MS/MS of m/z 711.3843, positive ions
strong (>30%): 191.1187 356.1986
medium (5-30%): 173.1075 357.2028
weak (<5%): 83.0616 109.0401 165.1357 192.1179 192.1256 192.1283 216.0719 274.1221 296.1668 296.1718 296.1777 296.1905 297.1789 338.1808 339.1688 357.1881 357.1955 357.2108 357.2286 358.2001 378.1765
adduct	[2M+H]+
formula	C20H25N3O3
fragments	356.1986 C20H26N3O3+; 191.1187 C11H15N2O+; 173.1075 C11H13N2+
smiles	Cn1cc(C(=O)Nc2ccc(CCC(=O)O)cc2)c(C2CCCCC2)n1
instrument	Bruker timsTOF Pro 2
collision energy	60 eV
ccs	268.1
